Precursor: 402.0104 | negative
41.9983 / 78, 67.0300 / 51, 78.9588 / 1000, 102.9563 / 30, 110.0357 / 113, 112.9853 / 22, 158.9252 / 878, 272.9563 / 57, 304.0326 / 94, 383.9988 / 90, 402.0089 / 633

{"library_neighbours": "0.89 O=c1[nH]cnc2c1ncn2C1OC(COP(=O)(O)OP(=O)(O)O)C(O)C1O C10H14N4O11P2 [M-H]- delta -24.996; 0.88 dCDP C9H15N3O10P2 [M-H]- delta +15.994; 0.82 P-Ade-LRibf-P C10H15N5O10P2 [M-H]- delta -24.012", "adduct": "[M-H]-", "neutral_mass": "403.0182", "formula": "C9H15N3O11P2", "np_class": "Carbohydrates / Nucleosides / Pyrimidine nucleos(t)ides", "smiles": "Nc1ccn(C2OC(COP(=O)(O)OP(=O)(O)O)C(O)C2O)c(=O)n1", "name": "Cytidine 5'-diphosphate", "main_genus": "Homo", "instrument": "Orbitrap ID-X, MSn scans merged into one pseudo-MS2", "collision_energy": "stepped or merged NCE 20/30/40/60"}
